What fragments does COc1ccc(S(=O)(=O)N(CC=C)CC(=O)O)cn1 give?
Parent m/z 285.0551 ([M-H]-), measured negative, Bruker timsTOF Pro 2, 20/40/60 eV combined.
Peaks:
tall (above 30% of base peak)	108.0462 [C6H6NO-]; 172.0075 [C6H6NO3S-]
medium (5-30%)	76.0202 [C5H2N-]; 227.0502 [C9H11N2O3S-]
short (below 5%)	93.0223 [C5H3NO-]
